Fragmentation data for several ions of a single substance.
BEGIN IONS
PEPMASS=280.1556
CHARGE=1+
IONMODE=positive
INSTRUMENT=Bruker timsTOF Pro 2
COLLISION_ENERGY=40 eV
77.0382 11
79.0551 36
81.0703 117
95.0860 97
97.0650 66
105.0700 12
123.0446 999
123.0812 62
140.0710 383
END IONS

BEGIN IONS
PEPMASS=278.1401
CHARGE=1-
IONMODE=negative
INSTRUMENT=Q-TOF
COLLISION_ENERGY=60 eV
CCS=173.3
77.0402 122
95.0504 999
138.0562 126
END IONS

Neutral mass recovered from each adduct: 279.1483 from 280.1556 as [M+H]+; 279.1474 from 278.1401 as [M-H]-.
Formula	C15H21NO4
Fragments	from the [M+H]+ precursor, 140.0710 C7H10NO2+, 123.0446 C7H7O2+, 97.0650 C6H9O+, 95.0860 C7H11+, 81.0703 C6H9+
Smiles	CCc1ccc(C(=O)NC2(CC(=O)O)CCCCC2)o1
